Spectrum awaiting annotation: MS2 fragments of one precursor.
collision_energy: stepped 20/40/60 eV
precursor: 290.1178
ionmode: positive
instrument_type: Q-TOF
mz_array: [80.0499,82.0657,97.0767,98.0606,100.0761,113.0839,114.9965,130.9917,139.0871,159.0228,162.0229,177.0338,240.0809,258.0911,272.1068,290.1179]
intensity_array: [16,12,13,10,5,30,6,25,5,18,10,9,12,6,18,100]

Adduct [M+H]+ -> M = 290.1178 - 1.0073 = 289.1105 Da
32 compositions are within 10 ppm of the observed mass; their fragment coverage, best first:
C11H19N3O4S +3.1 ppm, 100%
C10H17FN5O2P +0.5 ppm, 97%
C9H13F2N7O2 +2.2 ppm, 78%
C11H19N3O4S explains the most fragment signal, so it is taken as the formula (+3.1 ppm, 4 rings plus double bonds).
Peak-by-peak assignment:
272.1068 C11H18N3O3S+, loss of water (H2O)
159.0228 C5H7N2O2S+, loss of C6H13NO2
130.9917 C3H3N2O2S+, loss of C8H17NO2
113.0839 C6H11NO+, loss of C5H9N2O3S
80.0499 C5H6N+, loss of C6H14N2O4S
Fragment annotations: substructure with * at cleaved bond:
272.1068 *CC1CC(OC)CN1S(=O)(=O)c1ccnn1CC
159.0228 *S(=O)(=O)c1ccnn1CC
130.9917 *n1nccc1S(*)(=O)=O
113.0839 *CC1CC(OC)CN1*
With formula C11H19N3O4S, the structure that explains the spectrum is c1cnn(CC)c1S(=O)(=O)N1CC(OC)CC1CO.
